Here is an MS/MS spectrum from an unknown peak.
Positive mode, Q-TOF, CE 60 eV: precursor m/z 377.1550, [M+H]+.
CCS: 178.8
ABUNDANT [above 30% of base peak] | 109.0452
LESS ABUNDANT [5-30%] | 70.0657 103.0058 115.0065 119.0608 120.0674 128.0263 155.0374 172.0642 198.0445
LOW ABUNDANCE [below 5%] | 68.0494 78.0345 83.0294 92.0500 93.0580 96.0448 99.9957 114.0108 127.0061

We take [M+H]+, so the intact neutral weighs 377.1550 - 1.0073 = 376.1477 Da.
Elemental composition C19H22ClFN4O (+2.9 ppm, RDBE 10), picked from 107 formulas within 10 ppm.
Here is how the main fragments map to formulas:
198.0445 C8H9ClN3O+, loss of C11H14FN
155.0374 C7H8ClN2+, loss of C12H15FN2O
128.0263 C6H7ClN+, loss of C13H16FN3O
119.0608 C7H7N2+, loss of C12H16ClFN2O
109.0452 C7H6F+, loss of C12H17ClN4O; fluorobenzyl
103.0058 C3H4ClN2+, loss of C16H19FN2O
70.0657 C4H8N+, loss of C15H15ClFN3O; pyrrolinium (proline/pyrrolidine immonium)
On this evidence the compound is 3-(4-chloro-1H-pyrazol-1-yl)-N-{[1-(4-fluorophenyl)cyclobutyl]methyl}pyrrolidine-1-carboxamide (C19H22ClFN4O), SMILES C1CCC1(CNC(=O)N1CCC(n2cc(Cl)cn2)C1)c1ccc(F)cc1.
